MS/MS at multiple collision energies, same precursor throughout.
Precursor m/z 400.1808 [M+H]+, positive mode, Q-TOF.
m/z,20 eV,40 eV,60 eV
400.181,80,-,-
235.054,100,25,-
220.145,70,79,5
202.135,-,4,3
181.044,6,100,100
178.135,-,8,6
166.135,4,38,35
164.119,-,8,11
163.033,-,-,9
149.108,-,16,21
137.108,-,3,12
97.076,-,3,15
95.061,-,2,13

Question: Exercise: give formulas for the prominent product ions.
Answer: 220.145 C12H18N3O+, 181.044 C8H9N2OS+, 166.135 C9H16N3+, 164.119 C9H14N3+, 149.108 C9H13N2+, 137.108 C8H13N2+, 97.076 C5H9N2+, 95.061 C5H7N2+
Question: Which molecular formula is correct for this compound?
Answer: C20H25N5O2S
Question: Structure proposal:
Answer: Cc1c(C)sc2ncn(CCC(=O)N3CCCC(c4cc(C)[nH]n4)C3)c(=O)c12
